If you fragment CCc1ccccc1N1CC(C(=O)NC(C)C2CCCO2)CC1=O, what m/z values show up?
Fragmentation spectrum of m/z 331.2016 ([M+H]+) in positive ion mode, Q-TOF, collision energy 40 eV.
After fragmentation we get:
m/z (Th)	Int.	Ion
99.081	76	C6H11O+
118.066	61	C8H8N+
119.074	394	C8H9N+
134.097	999	C9H12N+
160.077	31	C10H10NO+
188.108	71	C12H14NO+
